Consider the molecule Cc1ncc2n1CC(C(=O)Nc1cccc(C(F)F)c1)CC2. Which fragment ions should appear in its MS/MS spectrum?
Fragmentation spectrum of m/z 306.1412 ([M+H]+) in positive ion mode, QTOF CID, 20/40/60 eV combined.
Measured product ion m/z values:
94.0653:7[C6H8N+] 95.0605:11[C5H7N2+] 123.0921:7[C7H11N2+] 127.0358:6[C7H5F2+] 135.0921:12[C8H11N2+] 151.0871:10[C8H11N2O+] 156.0622:15[C8H8F2N+] 306.1413:100[C16H18F2N3O+]
CCS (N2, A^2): 174.7
